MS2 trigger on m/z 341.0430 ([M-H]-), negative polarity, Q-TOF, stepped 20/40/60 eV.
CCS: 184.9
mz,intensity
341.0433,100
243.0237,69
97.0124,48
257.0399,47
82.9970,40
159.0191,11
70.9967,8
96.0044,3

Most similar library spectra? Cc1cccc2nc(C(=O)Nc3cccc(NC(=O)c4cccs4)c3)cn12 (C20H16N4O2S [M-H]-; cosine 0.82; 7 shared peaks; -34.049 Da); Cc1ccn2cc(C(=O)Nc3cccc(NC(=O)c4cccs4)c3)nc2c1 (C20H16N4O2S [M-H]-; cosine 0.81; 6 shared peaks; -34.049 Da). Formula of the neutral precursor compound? C17H14N2O2S2. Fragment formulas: 257.0399 C13H9N2O2S-; 243.0237 C12H7N2O2S-; 159.0191 C8H3N2O2-; 97.0124 C5H5S-; 82.9970 C4H3S-. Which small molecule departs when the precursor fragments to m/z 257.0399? C4H4S. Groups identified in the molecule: amide, benzene ring, thiophene. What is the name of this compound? 3-methyl-N-[4-(thiophene-2-amido)phenyl]thiophene-2-carboxamide. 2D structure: Cc1ccsc1C(=O)Nc1ccc(NC(=O)c2cccs2)cc1.
